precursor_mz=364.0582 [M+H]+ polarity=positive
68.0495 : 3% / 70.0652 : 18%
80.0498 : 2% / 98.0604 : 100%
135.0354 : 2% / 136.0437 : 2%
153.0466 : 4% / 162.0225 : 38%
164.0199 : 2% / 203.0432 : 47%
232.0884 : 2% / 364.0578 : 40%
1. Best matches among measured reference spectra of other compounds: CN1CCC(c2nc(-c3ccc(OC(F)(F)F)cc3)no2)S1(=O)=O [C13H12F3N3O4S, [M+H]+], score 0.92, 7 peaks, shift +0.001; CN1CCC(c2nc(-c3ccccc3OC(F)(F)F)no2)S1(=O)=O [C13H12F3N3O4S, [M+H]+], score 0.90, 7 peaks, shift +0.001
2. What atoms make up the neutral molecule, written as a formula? C13H12F3N3O4S
3. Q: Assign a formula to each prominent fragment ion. 203.0432 C8H6F3N2O+; 70.0652 C4H8N+
4. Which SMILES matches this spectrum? CN1CCC(c2nc(-c3cc(OC(F)F)ccc3F)no2)S1(=O)=O
5. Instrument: Bruker timsTOF Pro 2
6. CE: stepped 20/40/60 eV
7. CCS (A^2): 174.5
